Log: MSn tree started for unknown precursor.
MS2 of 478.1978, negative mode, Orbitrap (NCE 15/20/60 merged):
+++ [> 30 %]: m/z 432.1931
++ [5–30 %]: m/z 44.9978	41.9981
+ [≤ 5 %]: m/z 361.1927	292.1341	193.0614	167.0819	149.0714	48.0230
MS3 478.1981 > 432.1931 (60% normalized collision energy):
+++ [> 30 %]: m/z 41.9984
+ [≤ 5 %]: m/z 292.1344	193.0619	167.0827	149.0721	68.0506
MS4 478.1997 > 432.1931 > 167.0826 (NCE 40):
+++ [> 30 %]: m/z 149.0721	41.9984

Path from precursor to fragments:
C26H28N3O6- -(CH2O2)-> C25H26N3O4- -(C17H15NO2)-> C8H11N2O2-
1. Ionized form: [M+HCOO]-
2. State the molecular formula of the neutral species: C25H27N3O4
3. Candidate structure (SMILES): CC1Cc2cc(-c3ccc(CNC(=O)C4CCC5(CC4)NC(=O)NC5=O)cc3)ccc2O1
